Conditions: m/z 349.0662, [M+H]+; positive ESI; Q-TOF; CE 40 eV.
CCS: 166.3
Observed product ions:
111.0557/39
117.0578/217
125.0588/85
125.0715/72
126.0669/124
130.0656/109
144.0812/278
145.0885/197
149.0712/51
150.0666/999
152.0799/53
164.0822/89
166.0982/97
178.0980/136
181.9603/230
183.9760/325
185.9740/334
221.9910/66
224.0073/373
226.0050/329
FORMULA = C15H17BrN4O
SMILES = Cn1ccnc(NC2CCN(c3ccccc3Br)C2)c1=O
